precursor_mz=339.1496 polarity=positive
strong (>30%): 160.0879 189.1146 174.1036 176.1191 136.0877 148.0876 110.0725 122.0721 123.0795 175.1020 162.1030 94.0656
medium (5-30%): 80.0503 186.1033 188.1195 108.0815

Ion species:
[M+H]+
Which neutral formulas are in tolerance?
C20H19FN2O2 (-2.2 ppm), C15H22N4O3S (+3.1 ppm), C16H15FN8 (+5.8 ppm), C18H24FO3P (-7.1 ppm), C15H25ClF2N2S (+8.3 ppm); 51 CHNOPSFCl formulas within 10 ppm
What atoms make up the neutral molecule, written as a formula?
C15H22N4O3S
Structure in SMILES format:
O=S(=O)(C1COC1)N1CC(c2nc(C3CC3)n[nH]2)C(C2CC2)C1
MS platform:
Bruker timsTOF Pro 2
Collision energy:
60 eV
CCS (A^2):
178.4
